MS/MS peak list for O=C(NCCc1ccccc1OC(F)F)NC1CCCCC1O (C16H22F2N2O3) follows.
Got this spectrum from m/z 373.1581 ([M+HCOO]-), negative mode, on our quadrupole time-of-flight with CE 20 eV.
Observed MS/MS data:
114.0913 <3>
140.0712 <10>
157.0982 <100>
327.1510 <27>
373.1567 <37>
CCS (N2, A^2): 178.7
